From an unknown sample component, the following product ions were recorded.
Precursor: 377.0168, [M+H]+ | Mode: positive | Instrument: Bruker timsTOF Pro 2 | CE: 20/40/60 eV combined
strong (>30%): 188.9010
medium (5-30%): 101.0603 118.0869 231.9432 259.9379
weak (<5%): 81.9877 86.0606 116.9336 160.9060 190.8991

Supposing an [M+H]+ ion, M works out to 377.0168 - 1.0073 = 376.0095 Da.
Elemental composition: C13H17BrN2O4S, +0.8 ppm, RDBE 6.
Proposed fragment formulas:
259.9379 C8H7BrNO2S+, loss of C5H11NO2
231.9432 C7H7BrNOS+, loss of C6H11NO3
188.9010 C5H2BrOS+, loss of C8H16N2O3
160.9060 C4H2BrS+, loss of C9H16N2O4
118.0869 C5H12NO2+, loss of C8H6BrNO2S
101.0603 C5H9O2+, loss of C8H9BrN2O2S
Pieces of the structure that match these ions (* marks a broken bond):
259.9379 *C(=O)C(C)NC(=O)c1ccc(Br)s1
231.9432 *C(C)NC(=O)c1ccc(Br)s1
188.9010 *C(=O)c1ccc(Br)s1
160.9060 *c1ccc(Br)s1
On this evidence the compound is methyl 4-{2-[(5-bromothiophen-2-yl)formamido]propanamido}butanoate (C13H17BrN2O4S), SMILES COC(=O)CCCNC(=O)C(C)NC(=O)c1ccc(Br)s1.
